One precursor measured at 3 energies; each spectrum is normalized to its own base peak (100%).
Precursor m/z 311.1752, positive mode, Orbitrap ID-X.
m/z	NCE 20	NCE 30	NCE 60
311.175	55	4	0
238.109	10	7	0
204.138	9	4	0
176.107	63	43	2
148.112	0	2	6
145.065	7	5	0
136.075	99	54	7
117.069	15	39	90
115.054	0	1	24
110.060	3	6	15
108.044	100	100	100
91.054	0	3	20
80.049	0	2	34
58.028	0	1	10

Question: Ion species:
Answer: [M+H]+
Question: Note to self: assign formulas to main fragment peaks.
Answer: 176.107 C11H14NO+; 136.075 C8H10NO+; 117.069 C9H9+; 115.054 C9H7+; 110.060 C6H8NO+; 108.044 C6H6NO+; 91.054 C7H7+; 80.049 C5H6N+
Question: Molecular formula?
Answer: C19H22N2O2
Question: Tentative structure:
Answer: CCOc1ncccc1CN(C)C(=O)C1(c2ccccc2)CC1
Question: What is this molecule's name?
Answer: N-[(2-ETHOXYPYRIDIN-3-YL)METHYL]-N-METHYL-1-PHENYLCYCLOPROPANE-1-CARBOXAMIDE
